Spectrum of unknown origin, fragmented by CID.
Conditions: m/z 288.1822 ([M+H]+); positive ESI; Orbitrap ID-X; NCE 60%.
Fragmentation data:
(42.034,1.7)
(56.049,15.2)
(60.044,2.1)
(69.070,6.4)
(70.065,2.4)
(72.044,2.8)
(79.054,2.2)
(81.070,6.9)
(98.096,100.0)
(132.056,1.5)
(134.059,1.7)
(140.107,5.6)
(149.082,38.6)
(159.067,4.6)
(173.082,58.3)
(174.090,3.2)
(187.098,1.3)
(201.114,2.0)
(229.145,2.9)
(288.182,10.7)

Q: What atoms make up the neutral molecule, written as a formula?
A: C15H21N5O
Q: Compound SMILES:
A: CC(=O)N1CCC(C)C(N(C)c2ncnc3[nH]ccc23)C1
